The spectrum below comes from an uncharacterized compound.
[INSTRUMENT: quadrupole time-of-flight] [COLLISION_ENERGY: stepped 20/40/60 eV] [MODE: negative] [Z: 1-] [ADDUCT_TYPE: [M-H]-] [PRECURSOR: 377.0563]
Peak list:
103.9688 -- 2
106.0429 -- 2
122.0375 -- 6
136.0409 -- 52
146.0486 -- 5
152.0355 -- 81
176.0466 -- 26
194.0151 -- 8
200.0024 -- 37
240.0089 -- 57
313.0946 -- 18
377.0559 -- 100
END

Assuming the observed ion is [M-H]-, M is 377.0563 + 1.0073 = 378.0636 Da.
10 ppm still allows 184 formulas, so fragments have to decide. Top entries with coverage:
C14H20FN2O3PS2 -0.3 ppm, 97%
C15H14N4O6S +0.5 ppm, 100%
C15H20ClFN2O2S2 -0.8 ppm, 100%
C13H16F2N4O3S2 +1.0 ppm, 100%
C12H18ClF3N2O4S +2.1 ppm, 98%
Coverage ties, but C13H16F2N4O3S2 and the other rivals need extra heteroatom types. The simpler C15H14N4O6S is right (+0.5 ppm; RDBE 11).
Observed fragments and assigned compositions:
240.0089 C8H6N3O4S-, loss of C7H7NO2
200.0024 C7H6NO4S-, loss of C8H7N3O2
176.0466 C8H6N3O2-, loss of C7H7NO4S
146.0486 C8H6N2O-, loss of C7H7N2O5S
136.0409 C7H6NO2-, loss of C8H7N3O4S
Structural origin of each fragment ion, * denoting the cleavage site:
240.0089 *S(=O)(=O)Nc1nnc(-c2cc(C)oc2C)o1
200.0024 *S(=O)(=O)c1ccc([N+](=O)[O-])cc1C
176.0466 *Nc1nnc(-c2cc(C)oc2C)o1
136.0409 *c1ccc([N+](=O)[O-])cc1C
Confirmed: Cc1cc(-c2nnc(NS(=O)(=O)c3ccc([N+](=O)[O-])cc3C)o2)c(C)o1 (C15H14N4O6S).
